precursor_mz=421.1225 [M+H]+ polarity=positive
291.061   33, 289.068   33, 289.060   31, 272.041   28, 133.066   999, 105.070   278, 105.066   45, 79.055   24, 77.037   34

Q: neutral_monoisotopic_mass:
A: 420.1155
Q: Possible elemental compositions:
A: C20H21FN2O5S (-0.7 ppm), C14H29ClN2O6S2 (-0.8 ppm), C13H21ClF4N6OS (+7.1 ppm); 239 CHNOPSFCl formulas within 10 ppm
Q: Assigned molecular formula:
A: C20H21FN2O5S
Q: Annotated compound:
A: N-(3,4-dihydro-2H-1-benzopyran-4-yl)-4-fluoro-3-(morpholine-4-sulfonyl)benzamide
Q: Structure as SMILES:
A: c1(S(=O)(=O)N2CCOCC2)cc(C(=O)NC2CCOc3ccccc32)ccc1F
Q: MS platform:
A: Bruker timsTOF Pro 2
Q: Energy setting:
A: 20/40/60 eV combined
Q: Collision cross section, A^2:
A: 201.9
